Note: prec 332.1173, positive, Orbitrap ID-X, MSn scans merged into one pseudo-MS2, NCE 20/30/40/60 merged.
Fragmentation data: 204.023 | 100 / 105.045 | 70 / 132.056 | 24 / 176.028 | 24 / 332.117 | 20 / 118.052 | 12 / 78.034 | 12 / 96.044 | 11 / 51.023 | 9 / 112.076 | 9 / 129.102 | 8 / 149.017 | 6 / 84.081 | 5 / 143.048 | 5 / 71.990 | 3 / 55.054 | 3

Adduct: [M+H]+
Candidate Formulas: C11H22FNO7S (-0.2 ppm), C15H17N5O2S (-0.8 ppm), C9H16F3N5O5 (-1.0 ppm), C16H23Cl2NO2 (-1.7 ppm), C11H20ClF2N3O4 (-3.1 ppm); 27 CHNOPSFCl formulas within 5 ppm
Formula: C15H17N5O2S
Precursor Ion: C15H18N5O2S+
Fragments: 204.023 C9H6N3OS+; 176.028 C8H6N3S+; 96.044 C5H6NO+; 78.034 C5H4N+; 51.023 C4H3+
Diagnostic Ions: 84.081 = tetrahydropyridinium (piperidine type)
Rdbe: 10
Name: 1-[4-AMINO-3-(PYRIDIN-2-YL)-1,2-THIAZOLE-5-CARBONYL]PIPERIDINE-4-CARBOXAMIDE
Smiles: NC(=O)C1CCN(C(=O)c2snc(-c3ccccn3)c2N)CC1
